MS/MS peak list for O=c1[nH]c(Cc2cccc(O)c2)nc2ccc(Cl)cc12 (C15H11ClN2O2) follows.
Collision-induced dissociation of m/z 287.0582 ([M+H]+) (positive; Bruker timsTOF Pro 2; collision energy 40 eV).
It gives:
(77.0396 0.11) (C6H5+); (107.0497 1.00) (C7H7O+); (126.0112 0.09);
(154.0060 0.12); (163.0065 0.63) (C8H4ClN2+); (163.9924 0.50);
(166.0061 0.39); (193.0170 0.25) (C9H6ClN2O+); (207.0685 0.06);
(235.0633 0.25); (270.0322 0.12) (C15H9ClNO2+); (287.0590 0.37) (C15H12ClN2O2+)
CCS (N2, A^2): 166.2
